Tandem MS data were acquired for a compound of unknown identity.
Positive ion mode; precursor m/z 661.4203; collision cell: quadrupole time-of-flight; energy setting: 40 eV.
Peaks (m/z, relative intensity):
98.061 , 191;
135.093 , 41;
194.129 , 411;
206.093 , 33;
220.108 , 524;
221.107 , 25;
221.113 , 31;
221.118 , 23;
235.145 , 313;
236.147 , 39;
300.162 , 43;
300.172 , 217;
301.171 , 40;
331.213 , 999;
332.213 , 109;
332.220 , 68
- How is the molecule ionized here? [2M+H]+
- Chemical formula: C18H26N4O2
- 2D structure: Cc1c(C2C(C(=O)NCC3=CCCCC3)CC(=O)N2C)cnn1C
